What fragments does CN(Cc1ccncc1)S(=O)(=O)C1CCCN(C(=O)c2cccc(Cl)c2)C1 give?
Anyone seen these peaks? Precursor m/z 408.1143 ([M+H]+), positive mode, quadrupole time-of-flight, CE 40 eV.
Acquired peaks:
m/z,intensità
138.995,100
122.084,72
121.076,47
107.061,29
222.068,18
111.000,8
80.049,7
